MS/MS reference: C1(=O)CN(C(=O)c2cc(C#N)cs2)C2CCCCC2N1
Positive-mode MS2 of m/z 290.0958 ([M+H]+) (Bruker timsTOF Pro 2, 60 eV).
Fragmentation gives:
[64.019 <8.8> = C4H2N+, 77.039 <2.8> = C6H5+, 79.054 <8.0> = C6H7+, 81.070 <7.6> = C6H9+, 107.991 <24.7> = C5H2NS+, 135.986 <100.0> = C6H2NOS+]
Ion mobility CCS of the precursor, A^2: 173.2
